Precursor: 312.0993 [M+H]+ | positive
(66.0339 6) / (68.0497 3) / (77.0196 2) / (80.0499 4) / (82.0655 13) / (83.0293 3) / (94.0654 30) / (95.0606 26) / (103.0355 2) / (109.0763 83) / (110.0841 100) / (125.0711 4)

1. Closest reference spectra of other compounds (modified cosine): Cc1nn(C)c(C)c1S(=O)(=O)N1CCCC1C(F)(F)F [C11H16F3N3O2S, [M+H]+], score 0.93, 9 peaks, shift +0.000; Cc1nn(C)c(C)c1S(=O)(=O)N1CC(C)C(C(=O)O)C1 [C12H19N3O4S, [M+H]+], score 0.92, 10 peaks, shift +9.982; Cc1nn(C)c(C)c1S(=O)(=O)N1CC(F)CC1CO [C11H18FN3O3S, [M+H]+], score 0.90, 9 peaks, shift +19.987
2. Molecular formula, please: C11H16F3N3O2S
3. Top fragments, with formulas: 110.0841 C6H10N2+; 109.0763 C6H9N2+; 95.0606 C5H7N2+; 94.0654 C6H8N+; 66.0339 C4H4N+
4. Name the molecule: 1,3,5-trimethyl-N-[1-(trifluoromethyl)cyclobutyl]-1H-pyrazole-4-sulfonamide
5. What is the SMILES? Cc1nn(C)c(C)c1S(=O)(=O)NC1(C(F)(F)F)CCC1
6. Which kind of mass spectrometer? Bruker timsTOF Pro 2
7. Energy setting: 60 eV
8. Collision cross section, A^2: 161.0
